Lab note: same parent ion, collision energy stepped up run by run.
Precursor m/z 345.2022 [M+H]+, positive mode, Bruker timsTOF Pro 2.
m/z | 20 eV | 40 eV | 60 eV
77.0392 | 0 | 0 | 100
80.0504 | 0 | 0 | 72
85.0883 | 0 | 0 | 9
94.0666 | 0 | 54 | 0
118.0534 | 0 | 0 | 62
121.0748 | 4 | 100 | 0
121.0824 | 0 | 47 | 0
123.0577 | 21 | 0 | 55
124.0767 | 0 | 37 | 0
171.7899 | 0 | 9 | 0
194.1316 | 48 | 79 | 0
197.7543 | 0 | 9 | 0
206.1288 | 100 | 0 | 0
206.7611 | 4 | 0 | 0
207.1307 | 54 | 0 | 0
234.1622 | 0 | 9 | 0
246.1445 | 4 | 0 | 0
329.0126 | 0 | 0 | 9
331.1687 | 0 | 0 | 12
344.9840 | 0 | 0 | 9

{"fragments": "206.1288 C11H16N3O+, 194.1316 C10H16N3O+, 124.0767 C7H10NO+, 123.0577 C6H7N2O+, 118.0534 C7H6N2+, 94.0666 C6H8N+, 80.0504 C5H6N+", "formula": "C17H24N6O2", "smiles": "Cc1[nH]nc(C(=O)NCC2CCC(=O)N(C)C2c2cnn(C)c2)c1C"}
